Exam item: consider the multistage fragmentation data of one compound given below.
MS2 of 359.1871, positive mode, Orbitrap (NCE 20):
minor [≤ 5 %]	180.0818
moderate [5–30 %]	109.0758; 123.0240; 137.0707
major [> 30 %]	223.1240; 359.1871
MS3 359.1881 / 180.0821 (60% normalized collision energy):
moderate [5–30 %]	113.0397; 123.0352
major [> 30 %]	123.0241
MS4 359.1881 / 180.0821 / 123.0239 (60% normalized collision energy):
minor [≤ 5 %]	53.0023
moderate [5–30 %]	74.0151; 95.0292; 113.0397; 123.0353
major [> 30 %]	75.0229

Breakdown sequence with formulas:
C19H24FN4O2+, minus C9H13N3O gives C10H11FNO+, minus C3H7N gives C7H4FO+
1. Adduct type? [M+H]+
2. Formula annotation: C19H23FN4O2
3. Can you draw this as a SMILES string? c1(CC(=O)N2CCCN(C(=O)c3ccc(F)cc3)CC2)c(C)n[nH]c1C
